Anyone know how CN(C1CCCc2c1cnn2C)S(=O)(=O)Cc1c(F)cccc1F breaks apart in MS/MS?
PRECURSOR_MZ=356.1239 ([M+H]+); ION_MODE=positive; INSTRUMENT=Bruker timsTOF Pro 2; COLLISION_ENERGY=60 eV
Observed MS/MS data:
80.0498 | 9; 82.0657 | 20; 94.0657 | 11; 95.0607 | 12; 106.0658 | 8; 107.0607 | 43; 108.0645 | 26; 108.0813 | 9; 109.0763 | 40; 119.0611 | 15; 121.0762 | 11; 122.0723 | 62; 123.0923 | 11; 127.0361 | 33; 133.0766 | 30; 135.0925 | 25; 136.0878 | 100; 137.1082 | 14; 150.1037 | 62; 164.1187 | 16
